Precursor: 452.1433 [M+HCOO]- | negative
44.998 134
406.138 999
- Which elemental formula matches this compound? C20H20F3N3O3
- List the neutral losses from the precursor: CH2O2 (formic acid from the adduct) to 406.138
- Elucidated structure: CC(C)Oc1cncc(C(=O)N2CCNC(=O)C2c2ccc(C(F)(F)F)cc2)c1
- Instrument: Orbitrap ID-X
- Which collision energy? NCE 20%
